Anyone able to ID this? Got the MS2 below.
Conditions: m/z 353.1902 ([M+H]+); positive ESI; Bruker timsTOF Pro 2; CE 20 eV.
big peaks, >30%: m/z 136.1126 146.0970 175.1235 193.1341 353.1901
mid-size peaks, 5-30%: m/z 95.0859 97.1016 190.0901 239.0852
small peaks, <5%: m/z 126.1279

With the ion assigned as [M+H]+, the free molecule has mass 353.1902 - 1.0073 = 352.1829.
Of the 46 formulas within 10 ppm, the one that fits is C18H28N2O3S (+2.4 ppm, RDBE 6).
Main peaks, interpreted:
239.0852 C11H15N2O2S+, loss of C7H14O
193.1341 C11H17N2O+, loss of C7H12O2S
175.1235 C11H15N2+, loss of C7H14O3S
146.0970 C10H12N+, loss of C8H17NO3S
136.1126 C9H14N+, loss of C9H15NO3S
97.1016 C7H13+, loss of C11H16N2O3S
95.0859 C7H11+, loss of C11H18N2O3S
The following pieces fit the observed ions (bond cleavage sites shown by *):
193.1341 *NCC(=O)Nc1c(C)cc(C)cc1C
136.1126 *Nc1c(C)cc(C)cc1C
97.1016 *CC1CCCCC1
95.0859 *CC1CCCCC1
Conclusion: 2-(cyclohexylmethanesulfonamido)-N-(2,4,6-trimethylphenyl)acetamide, C18H28N2O3S, C1CCCC(CS(=O)(=O)NCC(=O)Nc2c(C)cc(C)cc2C)C1.
